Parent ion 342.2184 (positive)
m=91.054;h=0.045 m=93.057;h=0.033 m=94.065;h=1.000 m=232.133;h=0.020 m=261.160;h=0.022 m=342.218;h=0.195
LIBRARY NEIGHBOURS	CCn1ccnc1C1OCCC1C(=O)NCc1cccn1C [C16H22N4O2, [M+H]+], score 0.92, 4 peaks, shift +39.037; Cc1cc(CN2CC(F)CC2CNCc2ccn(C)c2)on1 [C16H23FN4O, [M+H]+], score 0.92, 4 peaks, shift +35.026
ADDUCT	[M+H]+
FORMULA	C20H27N3O2
PRECURSOR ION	C20H28N3O2+
DIAGNOSTIC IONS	91.054 = benzyl/tropylium
SMILES	Cn1cccc1CNC(=O)CC1(O)CCCN(Cc2ccccc2)C1
NAME	2-(1-benzyl-3-hydroxypiperidin-3-yl)-N-[(1-methyl-1H-pyrrol-2-yl)methyl]acetamide
INSTRUMENT	Bruker timsTOF Pro 2
COLLISION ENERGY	20/40/60 eV combined
CCS	183.0
